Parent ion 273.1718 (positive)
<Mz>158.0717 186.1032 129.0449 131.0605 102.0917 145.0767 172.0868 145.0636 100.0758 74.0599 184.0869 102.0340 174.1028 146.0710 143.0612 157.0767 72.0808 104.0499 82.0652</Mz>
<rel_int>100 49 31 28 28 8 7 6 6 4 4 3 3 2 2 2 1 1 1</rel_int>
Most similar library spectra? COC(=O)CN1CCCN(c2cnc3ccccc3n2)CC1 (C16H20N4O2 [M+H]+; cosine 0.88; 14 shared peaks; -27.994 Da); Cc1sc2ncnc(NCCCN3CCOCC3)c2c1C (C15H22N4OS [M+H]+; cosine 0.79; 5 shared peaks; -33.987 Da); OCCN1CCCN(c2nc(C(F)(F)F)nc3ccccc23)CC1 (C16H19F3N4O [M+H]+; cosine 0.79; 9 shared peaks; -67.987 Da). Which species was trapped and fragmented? [M+H]+. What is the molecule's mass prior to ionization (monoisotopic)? 272.1637. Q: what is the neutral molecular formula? C15H20N4O. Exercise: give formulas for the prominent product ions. 186.1032 C11H12N3+; 158.0717 C9H8N3+; 129.0449 C8H5N2+. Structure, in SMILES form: OCCN1CCCN(c2cnc3ccccc3n2)CC1. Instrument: Bruker timsTOF Pro 2. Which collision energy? 40 eV. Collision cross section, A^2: 161.0.
